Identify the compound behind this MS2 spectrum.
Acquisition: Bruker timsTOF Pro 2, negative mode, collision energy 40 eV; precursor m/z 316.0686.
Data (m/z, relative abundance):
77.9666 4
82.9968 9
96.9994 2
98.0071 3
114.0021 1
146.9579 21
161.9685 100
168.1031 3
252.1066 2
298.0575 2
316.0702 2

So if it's [M-H]-, the molecule itself is 316.0686 + 1.0073 = 317.0759 Da.
58 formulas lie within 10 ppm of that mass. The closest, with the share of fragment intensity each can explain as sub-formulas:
C13H19NO4S2 +1.0 ppm, 100%
C10H20FNO5S2 -2.6 ppm, 100%
C8H20ClN5O2S2 +3.7 ppm, 100%
Candidate C13H19NO4S2 preferred (+1.0 ppm, RDBE 5); candidates such as C10H20FNO5S2 achieve the same coverage only with more heteroatom kinds.
How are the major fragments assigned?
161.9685 C4H4NO2S2-, loss of C9H14O2
146.9579 C4H3O2S2-, loss of C9H15NO2
98.0071 C4H4NS-, loss of C9H14O4S
82.9968 C4H3S-, loss of C9H15NO4S
77.9666 NO2S-, loss of C13H18O2S
Spectrum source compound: O=C(O)C1CCCCCCC1NS(=O)(=O)c1ccsc1, C13H19NO4S2.
